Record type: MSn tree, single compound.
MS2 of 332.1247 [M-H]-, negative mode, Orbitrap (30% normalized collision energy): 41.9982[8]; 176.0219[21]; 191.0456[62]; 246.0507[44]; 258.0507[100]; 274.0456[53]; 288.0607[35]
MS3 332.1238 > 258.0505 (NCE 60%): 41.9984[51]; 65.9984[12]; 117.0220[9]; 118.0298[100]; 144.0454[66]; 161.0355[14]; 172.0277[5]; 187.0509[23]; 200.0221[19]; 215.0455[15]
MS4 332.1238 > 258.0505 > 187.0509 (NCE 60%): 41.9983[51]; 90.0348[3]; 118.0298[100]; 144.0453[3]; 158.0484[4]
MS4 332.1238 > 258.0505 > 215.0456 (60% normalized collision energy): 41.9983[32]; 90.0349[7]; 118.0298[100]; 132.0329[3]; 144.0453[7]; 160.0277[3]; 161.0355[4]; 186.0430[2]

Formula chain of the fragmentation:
C16H18N3O5- -(C4H10O)-> C12H8N3O4- -(C2HNO2)-> C10H7N2O2-
C16H18N3O5- -(C4H10O)-> C12H8N3O4- -(CHNO)-> C11H7N2O3-
Which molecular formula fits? C16H19N3O5. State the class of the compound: Organoheterocyclic compounds > Diazines > Pyrimidines and pyrimidine derivatives. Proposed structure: COC1=Cc2c(nc3n(c2=O)C(C)C(=O)NC3(O)C(C)C)OC=C1.
